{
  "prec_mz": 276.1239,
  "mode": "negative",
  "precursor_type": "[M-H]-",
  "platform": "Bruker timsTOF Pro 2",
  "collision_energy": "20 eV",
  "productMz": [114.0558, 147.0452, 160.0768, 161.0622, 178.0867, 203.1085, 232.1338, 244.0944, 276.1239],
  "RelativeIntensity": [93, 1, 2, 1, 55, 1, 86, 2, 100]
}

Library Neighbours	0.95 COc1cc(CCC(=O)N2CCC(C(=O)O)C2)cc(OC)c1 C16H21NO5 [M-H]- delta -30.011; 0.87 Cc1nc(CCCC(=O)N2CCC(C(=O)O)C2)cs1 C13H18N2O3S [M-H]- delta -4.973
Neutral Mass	277.1314
Formula	C15H19NO4
Groups	carboxylic acid; amide; methoxy; benzene ring; pyrrolidine
Smiles	C(=O)(O)C1CCN(C(=O)CCc2cccc(OC)c2)C1
